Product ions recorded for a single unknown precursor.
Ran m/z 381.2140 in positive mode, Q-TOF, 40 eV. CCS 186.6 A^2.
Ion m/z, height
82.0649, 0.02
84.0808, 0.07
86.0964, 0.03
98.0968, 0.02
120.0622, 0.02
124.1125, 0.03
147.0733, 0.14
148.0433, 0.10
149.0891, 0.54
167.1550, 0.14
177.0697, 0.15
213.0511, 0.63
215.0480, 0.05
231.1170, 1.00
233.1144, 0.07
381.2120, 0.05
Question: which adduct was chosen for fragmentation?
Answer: [M+H]+
Question: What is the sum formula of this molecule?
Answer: C16H30F2N4O2S
Question: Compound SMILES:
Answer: O=S(=O)(N1CCC(N2CCCCC2)CC1)N1CCN(CC(F)F)CC1
